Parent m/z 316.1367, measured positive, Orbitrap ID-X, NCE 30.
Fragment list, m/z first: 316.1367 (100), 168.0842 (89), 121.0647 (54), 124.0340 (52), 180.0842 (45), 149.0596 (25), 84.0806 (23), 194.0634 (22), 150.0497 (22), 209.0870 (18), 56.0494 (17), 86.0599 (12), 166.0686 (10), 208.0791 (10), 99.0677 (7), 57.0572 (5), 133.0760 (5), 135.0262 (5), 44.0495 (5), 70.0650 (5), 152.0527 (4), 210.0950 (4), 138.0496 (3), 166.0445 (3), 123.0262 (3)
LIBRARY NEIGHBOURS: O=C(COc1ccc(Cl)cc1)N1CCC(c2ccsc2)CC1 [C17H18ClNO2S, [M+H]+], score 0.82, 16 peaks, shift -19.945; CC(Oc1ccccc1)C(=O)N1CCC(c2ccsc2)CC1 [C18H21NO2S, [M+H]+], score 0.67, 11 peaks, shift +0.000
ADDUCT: [M+H]+
CANDIDATE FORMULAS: C9H23FN5O2PS (0.0 ppm), C18H21NO2S (+0.4 ppm), C12H24Cl2FN3O (+4.4 ppm), C9H22ClN5O5 (-4.8 ppm); 19 CHNOPSFCl formulas within 5 ppm
FORMULA: C18H21NO2S
FRAGMENTS: 168.0842 C9H14NS+; 124.0340 C7H8S+; 121.0647 C8H9O+
SMILES: Cc1ccccc1OCC(=O)N1CCC(c2ccsc2)CC1
